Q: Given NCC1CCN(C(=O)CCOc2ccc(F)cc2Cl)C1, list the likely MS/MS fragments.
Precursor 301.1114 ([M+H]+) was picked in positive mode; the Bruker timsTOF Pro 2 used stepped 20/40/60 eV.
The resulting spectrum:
**MAJOR, >30%** 301.112 [C14H19ClFN2O2+],155.119 [C8H15N2O+],84.081 [C5H10N+],101.108 [C5H13N2+]
**MODERATE, 5-30%** 159.001 [C7H5ClFO+],128.991 [C6H3ClF+],95.030 [C6H4F+]
CCS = 162.7
